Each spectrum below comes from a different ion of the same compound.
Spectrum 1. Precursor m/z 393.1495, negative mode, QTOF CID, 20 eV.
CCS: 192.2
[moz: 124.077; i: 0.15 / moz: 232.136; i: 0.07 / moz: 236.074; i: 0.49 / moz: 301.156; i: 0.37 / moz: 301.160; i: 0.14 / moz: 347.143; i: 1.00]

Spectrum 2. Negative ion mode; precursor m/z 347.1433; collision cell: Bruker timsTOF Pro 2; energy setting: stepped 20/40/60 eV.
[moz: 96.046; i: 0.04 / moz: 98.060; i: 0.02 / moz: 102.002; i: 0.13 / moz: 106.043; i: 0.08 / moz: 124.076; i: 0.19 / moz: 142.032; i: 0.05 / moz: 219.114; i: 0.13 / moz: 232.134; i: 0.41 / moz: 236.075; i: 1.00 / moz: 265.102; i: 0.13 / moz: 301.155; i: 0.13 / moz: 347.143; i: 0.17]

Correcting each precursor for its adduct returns 348.1513 from 393.1495 as [M+HCOO]-, 348.1506 from 347.1433 as [M-H]-.
{"formula": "C18H24N2O3S", "fragments": "from the [M+HCOO]- precursor, 347.143 C18H23N2O3S-; 301.156 C17H21N2O3-; 236.074 C12H14NO2S-; 124.077 C7H10NO-", "smiles": "C1SCC(C(=O)NCCc2ccc(OC)cc2)N1C(=O)C1CCC1"}
